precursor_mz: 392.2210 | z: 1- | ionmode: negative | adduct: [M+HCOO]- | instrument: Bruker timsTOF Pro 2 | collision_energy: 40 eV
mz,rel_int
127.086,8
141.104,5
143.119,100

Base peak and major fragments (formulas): 143.119 C7H15N2O-; 141.104 C7H13N2O-; 127.086 C6H11N2O-. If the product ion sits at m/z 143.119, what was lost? C13H15NO4. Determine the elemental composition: C19H29N3O3. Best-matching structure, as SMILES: COc1cccc(C2CC(NC(=O)N(CCNC(C)=O)C(C)C)C2)c1. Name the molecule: N-{2-[(propan-2-yl)({[(1r,3r)-3-(3-methoxyphenyl)cyclobutyl]carbamoyl})amino]ethyl}acetamide.
